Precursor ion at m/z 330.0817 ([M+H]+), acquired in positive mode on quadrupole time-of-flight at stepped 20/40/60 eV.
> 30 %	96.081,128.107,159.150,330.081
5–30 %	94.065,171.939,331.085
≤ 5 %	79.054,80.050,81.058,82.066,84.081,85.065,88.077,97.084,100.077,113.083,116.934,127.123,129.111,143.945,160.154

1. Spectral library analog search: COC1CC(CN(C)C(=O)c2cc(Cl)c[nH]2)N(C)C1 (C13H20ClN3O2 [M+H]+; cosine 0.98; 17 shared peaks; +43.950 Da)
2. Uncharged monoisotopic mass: 329.0739
3. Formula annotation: C13H20BrN3O2
4. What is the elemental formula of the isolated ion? C13H21BrN3O2+
5. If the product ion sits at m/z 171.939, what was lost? C8H18N2O
6. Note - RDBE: 5
7. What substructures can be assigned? amide, methoxy, tertiary amine, pyrrolidine, aryl bromide
8. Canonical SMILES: COC1CC(CN(C)C(=O)c2cc(Br)c[nH]2)N(C)C1
